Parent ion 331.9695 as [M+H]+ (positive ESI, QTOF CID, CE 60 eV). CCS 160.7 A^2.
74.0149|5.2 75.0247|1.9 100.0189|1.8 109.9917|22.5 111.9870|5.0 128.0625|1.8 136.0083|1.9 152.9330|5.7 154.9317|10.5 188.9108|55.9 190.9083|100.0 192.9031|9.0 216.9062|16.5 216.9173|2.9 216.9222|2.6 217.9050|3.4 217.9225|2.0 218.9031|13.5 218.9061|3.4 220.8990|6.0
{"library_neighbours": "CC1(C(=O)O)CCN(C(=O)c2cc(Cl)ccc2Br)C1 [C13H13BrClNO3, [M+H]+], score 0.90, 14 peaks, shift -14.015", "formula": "C12H11BrClNO3", "fragments": "216.9062 C7H3BrClO+, 188.9108 C6H3BrCl+, 152.9330 C6H2Br+, 109.9917 C6H3Cl+, 74.0149 C6H2+", "smiles": "O=C(NC1CC(C(=O)O)C1)c1cc(Cl)ccc1Br", "name": "(1s,3s)-3-(2-bromo-5-chlorobenzamido)cyclobutane-1-carboxylic acid"}
